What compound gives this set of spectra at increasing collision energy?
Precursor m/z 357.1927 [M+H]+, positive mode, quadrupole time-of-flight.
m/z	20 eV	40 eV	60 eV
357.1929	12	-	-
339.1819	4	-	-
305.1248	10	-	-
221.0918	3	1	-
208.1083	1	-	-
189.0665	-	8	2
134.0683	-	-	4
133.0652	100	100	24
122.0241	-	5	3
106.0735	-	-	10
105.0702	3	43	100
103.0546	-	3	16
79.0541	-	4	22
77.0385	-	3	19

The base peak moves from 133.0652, C9H9O+, at the lowest energy to 105.0702, C8H9+, at the highest.
Which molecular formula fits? C19H24N4O3
Please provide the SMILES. Cc1noc(CN2CCCCC(NC(=O)c3cccc(C)c3C)C2=O)n1
